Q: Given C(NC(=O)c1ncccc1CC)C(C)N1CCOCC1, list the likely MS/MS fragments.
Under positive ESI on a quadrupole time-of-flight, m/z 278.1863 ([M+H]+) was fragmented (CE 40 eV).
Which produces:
78.0347 3
79.0551 2
106.0657 100
128.1076 3
133.0765 9
134.0603 11
173.1078 4
191.1184 7
